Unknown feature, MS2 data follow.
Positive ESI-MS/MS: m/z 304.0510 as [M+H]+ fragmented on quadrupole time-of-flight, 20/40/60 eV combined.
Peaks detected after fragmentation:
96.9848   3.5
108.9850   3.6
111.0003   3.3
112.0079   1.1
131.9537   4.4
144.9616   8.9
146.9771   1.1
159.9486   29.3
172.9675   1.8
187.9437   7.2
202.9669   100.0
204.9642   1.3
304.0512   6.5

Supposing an [M+H]+ ion, M works out to 304.0510 - 1.0073 = 303.0437 Da.
10 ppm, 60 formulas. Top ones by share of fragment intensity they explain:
C13H15Cl2NO3 +2.7 ppm, 98%
C12H15ClNO4P +3.3 ppm, 98%
C8H14FNO8S +4.3 ppm, 89%
C7H16Cl2N5O2P +6.1 ppm, 89%
Candidate C13H15Cl2NO3 preferred (+2.7 ppm, RDBE 6); candidates such as C12H15ClNO4P achieve the same coverage only with more heteroatom kinds.
Fragment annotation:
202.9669 C8H5Cl2O2+, loss of C5H11NO
187.9437 C7H2Cl2O2+, loss of C6H14NO
159.9486 C6H2Cl2O+, loss of C7H14NO2
144.9616 C6H3Cl2+, loss of C7H13NO3
131.9537 C5H2Cl2+, loss of C8H14NO3
Annotation: C1CN(C(=O)c2cc(Cl)c(Cl)cc2OC)CCCO1, C13H15Cl2NO3
